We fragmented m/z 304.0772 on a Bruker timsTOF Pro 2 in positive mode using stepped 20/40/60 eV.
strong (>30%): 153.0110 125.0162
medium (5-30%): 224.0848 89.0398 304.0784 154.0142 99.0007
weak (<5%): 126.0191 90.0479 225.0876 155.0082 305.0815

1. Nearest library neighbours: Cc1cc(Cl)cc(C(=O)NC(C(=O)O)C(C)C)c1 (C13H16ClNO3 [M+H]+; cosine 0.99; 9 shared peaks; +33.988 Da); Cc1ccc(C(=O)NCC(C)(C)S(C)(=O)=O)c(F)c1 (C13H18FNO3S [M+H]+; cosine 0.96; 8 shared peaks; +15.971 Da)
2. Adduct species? [M+H]+
3. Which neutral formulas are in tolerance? C13H18ClNO3S (+1.1 ppm), C8H13ClF3N5O2 (-3.5 ppm), C12H7F2N7O (+6.3 ppm), C8H18FN3O4S2 (-7.8 ppm); 52 CHNOPSFCl formulas within 10 ppm
4. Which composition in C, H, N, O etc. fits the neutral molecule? C13H18ClNO3S
5. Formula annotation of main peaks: 224.0848 C12H15ClNO+; 153.0110 C8H6ClO+; 125.0162 C7H6Cl+; 89.0398 C7H5+
6. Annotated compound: 3-chloro-N-(2-methanesulfonyl-2-methylpropyl)-4-methylbenzamide
7. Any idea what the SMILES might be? S(C)(=O)(=O)C(C)(C)CNC(=O)c1ccc(C)c(Cl)c1
